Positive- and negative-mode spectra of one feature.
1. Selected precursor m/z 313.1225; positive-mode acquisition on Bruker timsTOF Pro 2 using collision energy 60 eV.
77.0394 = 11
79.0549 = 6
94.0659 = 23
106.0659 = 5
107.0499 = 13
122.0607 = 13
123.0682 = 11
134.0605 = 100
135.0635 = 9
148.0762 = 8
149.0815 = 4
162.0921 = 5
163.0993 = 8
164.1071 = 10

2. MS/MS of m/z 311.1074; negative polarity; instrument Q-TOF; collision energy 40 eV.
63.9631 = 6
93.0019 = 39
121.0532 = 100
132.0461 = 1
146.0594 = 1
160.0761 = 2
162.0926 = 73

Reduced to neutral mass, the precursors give 312.1152 from 313.1225 as [M+H]+, 312.1147 from 311.1074 as [M-H]-.
Question: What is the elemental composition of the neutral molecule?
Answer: C14H20N2O4S
Question: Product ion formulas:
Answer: from the [M+H]+ precursor, 134.0605 C8H8NO+, 122.0607 C7H8NO+, 107.0499 C7H7O+, 94.0659 C6H8N+, 77.0394 C6H5+
Question: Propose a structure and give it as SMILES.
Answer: c1cc(C)cc2c1N(C(=O)CNS(=O)(=O)CC)CC(C)O2
